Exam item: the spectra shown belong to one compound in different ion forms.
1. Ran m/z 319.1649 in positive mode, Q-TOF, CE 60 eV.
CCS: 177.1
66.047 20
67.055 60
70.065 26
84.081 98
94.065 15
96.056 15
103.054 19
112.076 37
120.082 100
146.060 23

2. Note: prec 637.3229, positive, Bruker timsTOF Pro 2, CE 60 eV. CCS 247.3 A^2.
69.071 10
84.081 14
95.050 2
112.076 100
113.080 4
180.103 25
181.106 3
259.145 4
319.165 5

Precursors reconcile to 318.1576 from 319.1649 as [M+H]+; 318.1578 from 637.3229 as [2M+H]+.
State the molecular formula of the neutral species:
C17H22N2O4
Assign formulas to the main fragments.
from the [2M+H]+ precursor, 319.165 C17H23N2O4+; 180.103 C10H14NO2+; 112.076 C6H10NO+; 84.081 C5H10N+; 69.071 C5H9+
Write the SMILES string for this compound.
N(C(=O)C1CCCCC(=O)N1)c1ccc(C(C)C(=O)OC)cc1
